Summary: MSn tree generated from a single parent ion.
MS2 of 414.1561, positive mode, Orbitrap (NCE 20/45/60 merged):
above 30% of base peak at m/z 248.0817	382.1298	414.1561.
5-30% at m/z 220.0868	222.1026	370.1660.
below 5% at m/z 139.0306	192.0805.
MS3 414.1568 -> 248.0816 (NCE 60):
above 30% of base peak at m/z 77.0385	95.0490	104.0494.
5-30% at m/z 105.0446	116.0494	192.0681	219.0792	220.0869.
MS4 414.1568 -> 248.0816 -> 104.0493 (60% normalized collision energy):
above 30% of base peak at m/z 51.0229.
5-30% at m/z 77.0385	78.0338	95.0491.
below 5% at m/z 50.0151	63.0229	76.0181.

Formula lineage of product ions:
C23H20N5O3+ -(C8H10N2O2)-> C15H10N3O+ -(C8H4N2O)-> C7H6N+
1. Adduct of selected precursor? [M+H]+
2. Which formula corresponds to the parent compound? C23H19N5O3
3. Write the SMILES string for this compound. COC(=O)Nc1ccc(NC(=O)c2cn(-c3ccccc3)nc2-c2cccnc2)cc1
